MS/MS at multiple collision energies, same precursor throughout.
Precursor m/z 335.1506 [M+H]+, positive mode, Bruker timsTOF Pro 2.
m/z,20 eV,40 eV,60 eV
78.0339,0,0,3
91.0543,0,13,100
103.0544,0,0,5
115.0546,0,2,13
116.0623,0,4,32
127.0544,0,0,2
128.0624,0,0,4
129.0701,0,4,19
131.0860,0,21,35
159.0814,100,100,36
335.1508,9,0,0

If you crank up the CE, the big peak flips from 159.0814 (C11H11O+) to 91.0543 (C7H7+).
Q: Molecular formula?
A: C19H18N4O2
Q: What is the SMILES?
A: C(=O)(NCc1nc(-c2ccccn2)no1)c1ccc2c(c1)CCCC2
